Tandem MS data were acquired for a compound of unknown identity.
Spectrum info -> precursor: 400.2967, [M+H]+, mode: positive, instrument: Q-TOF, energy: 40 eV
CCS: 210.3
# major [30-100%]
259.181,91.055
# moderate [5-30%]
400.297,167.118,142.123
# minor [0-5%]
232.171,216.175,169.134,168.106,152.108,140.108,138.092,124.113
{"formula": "C24H37N3O2", "smiles": "CCC1(CNC(=O)N2CCC3(CCCOC3)C2)CCN(Cc2ccccc2)CC1"}
